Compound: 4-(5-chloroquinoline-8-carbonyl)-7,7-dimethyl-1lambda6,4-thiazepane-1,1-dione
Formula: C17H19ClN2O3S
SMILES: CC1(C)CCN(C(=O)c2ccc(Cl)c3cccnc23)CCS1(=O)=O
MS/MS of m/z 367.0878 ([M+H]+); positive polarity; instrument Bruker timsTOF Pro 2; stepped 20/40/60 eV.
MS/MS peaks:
126.034=4%,127.042=5%,162.011=31%,190.006=100%,367.089=56%
